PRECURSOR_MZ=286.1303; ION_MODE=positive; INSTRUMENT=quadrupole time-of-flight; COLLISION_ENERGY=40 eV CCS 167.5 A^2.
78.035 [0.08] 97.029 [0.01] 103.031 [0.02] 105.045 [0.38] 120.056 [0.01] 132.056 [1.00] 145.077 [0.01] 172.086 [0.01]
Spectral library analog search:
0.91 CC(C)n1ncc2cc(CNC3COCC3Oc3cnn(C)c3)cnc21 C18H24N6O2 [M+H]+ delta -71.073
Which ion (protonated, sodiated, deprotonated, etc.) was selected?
[M+H]+
Possible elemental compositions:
C11H24FNO2S2 (-0.8 ppm), C14H15N5O2 (+1.6 ppm), C8H17F2N5O4 (-6.4 ppm); 20 CHNOPSFCl formulas within 10 ppm
Assigned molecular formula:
C14H15N5O2
Product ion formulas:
132.056 C7H6N3+, 105.045 C6H5N2+, 78.035 C5H4N+
Which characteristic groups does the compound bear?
nitrile; pyridine
Enter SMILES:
Cc1noc(C2OCCC2CNc2cccnc2C#N)n1
What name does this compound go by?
3-({[(2S,3S)-2-(3-methyl-1,2,4-oxadiazol-5-yl)oxolan-3-yl]methyl}amino)pyridine-2-carbonitrile
